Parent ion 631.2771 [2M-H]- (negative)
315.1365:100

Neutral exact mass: 316.1423
Identify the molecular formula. C17H20N2O4
Instrument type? Bruker timsTOF Pro 2
Collision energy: 20 eV
CCS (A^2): 237.8
